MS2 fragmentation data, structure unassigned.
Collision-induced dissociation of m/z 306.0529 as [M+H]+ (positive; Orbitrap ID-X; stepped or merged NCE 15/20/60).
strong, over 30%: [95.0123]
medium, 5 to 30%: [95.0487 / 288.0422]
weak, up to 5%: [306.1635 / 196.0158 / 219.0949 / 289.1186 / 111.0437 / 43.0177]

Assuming [M+H]+, what neutral mass results? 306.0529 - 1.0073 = 305.0456 Da.
Of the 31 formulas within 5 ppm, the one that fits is C15H12ClNO4 (+0.5 ppm, RDBE 10).
Fragment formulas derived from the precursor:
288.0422 C15H11ClNO3+, loss of water (H2O)
95.0487 C6H7O+, loss of C9H6ClNO3
95.0123 C5H3O2+, loss of C10H10ClNO2
Solution: 4-chloro-3-[2-(furan-2-yl)-2-oxoethyl]-3-hydroxy-7-methyl-1,3-dihydro-2H-indol-2-one (C15H12ClNO4), SMILES Cc1ccc(Cl)c2c1NC(=O)C2(O)CC(=O)c1ccco1.
Heads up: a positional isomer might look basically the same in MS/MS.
